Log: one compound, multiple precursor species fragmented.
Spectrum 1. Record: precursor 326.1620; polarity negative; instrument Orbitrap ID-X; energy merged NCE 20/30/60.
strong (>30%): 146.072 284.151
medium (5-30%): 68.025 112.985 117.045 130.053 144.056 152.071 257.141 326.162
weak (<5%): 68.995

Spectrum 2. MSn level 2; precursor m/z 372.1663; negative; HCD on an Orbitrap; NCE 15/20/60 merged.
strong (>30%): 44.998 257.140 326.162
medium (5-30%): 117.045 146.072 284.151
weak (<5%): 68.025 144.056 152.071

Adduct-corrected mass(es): 327.1693 from 326.1620 as [M-H]-, 327.1681 from 372.1663 as [M+HCOO]-.
FORMULA	C17H21N5O2
FRAGMENTS	from the [M-H]- precursor, 284.151 C15H18N5O-; 257.141 C14H17N4O-; 146.072 C8H8N3-; 144.056 C8H6N3-; 68.025 C2H2N3-
SMILES	CC(=O)N1CCCCC1C(=O)NCc1cccc(-n2cncn2)c1
